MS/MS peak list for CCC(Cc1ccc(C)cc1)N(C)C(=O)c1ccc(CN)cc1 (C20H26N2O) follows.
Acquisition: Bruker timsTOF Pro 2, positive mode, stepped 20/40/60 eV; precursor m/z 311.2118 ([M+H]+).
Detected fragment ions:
m/z, Abund, assignment
77.0395, 7, C6H5+
91.0552, 7, C7H7+
105.0707, 100, C8H9+
134.0610, 12, C8H8NO+
165.1031, 29, C9H13N2O+
311.2122, 46, C20H27N2O+
CCS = 174.6
